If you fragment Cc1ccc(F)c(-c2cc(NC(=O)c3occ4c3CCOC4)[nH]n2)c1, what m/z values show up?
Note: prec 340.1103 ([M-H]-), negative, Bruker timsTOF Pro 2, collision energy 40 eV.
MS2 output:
strong: [216.058]
medium: [282.106 239.075 254.098 240.093]
weak: [253.091 234.092]
Ion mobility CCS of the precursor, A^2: 187.0
